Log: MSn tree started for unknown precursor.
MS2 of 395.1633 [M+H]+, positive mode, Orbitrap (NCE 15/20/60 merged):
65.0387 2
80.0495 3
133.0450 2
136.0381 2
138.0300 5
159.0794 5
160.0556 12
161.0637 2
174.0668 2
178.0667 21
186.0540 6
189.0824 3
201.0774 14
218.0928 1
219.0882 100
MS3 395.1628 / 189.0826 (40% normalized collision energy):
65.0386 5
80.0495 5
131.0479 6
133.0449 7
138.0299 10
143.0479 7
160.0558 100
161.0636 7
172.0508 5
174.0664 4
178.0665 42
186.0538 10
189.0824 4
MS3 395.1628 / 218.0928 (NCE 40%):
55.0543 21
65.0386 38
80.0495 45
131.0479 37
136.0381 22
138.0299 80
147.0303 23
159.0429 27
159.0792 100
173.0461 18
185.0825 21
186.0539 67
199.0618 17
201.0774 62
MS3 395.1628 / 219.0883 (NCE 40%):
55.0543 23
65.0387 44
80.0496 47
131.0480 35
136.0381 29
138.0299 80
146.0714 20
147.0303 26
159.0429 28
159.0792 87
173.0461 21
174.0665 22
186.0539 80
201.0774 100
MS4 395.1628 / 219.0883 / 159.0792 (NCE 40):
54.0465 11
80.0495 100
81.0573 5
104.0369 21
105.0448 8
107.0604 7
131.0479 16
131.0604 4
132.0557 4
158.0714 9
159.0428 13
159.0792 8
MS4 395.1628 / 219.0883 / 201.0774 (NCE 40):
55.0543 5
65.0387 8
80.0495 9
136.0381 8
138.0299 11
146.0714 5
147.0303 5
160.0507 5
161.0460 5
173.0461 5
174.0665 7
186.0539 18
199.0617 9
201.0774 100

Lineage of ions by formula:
C20H20FN6O2+, minus C9H10N4O2 gives C11H10FN2+
C20H20FN6O2+, minus C10H9FN2 gives C10H11N4O2+, minus CH2NO2 gives C9H9N3+
C20H20FN6O2+, minus C10H9FN2 gives C10H11N4O2+, minus H2O gives C10H9N4O+
- What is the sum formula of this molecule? C20H19FN6O2
- Identify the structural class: Quinolines and derivatives / Haloquinolines
- SMILES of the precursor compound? O=C(NO)c1cnc(N2CC3C(C2)C3NCc2ccc3cc(F)ccc3n2)nc1
- Name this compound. Nanatinostat
